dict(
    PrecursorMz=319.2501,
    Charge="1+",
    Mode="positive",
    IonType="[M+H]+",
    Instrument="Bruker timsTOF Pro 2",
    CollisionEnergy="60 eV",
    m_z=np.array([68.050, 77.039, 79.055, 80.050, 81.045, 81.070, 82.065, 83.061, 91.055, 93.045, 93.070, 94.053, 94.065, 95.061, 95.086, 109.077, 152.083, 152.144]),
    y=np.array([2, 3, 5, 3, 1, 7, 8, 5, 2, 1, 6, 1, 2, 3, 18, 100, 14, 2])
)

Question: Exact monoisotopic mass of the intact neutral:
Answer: 318.2420
Question: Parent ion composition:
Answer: C18H31N4O+
Question: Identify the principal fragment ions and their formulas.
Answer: 152.083 C7H10N3O+; 109.077 C6H9N2+; 95.086 C7H11+; 82.065 C5H8N+; 81.070 C6H9+
Question: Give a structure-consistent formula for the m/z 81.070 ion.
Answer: C6H9+
Question: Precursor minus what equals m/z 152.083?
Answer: C11H21N
Question: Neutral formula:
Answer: C18H30N4O
Question: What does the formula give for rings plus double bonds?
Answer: 6
Question: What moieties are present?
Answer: urea; pyrazole
Question: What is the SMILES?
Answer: CC(C)C1N(C(=O)NCCc2cnn(C)c2)CC12CCCCC2
